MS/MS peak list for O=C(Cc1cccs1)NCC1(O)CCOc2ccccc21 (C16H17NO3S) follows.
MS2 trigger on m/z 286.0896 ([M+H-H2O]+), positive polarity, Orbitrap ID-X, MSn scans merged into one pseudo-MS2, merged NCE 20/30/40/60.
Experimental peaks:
mass/charge|Rel. Int.|Annotation
145.065|100|C10H9O+
162.091|90|C10H12NO+
91.054|82|C7H7+
117.070|81|C9H9+
115.054|76|C9H7+
97.010|62|C5H5S+
286.090|28|C16H16NO2S+
53.039|17|C4H5+
89.038|15|C7H5+
65.038|11|C5H5+
63.023|9|C5H3+
142.032|9|C6H8NOS+
